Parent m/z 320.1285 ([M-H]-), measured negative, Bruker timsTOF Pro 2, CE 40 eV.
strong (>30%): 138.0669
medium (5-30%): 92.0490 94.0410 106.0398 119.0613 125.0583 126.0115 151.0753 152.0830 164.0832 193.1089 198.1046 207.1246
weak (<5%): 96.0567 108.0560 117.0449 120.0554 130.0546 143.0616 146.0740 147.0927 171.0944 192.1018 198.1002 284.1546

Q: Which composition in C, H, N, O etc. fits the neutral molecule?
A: C15H20ClN5O
Q: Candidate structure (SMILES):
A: COCc1n[nH]c(C2CCCCN2Cc2ccncc2Cl)n1
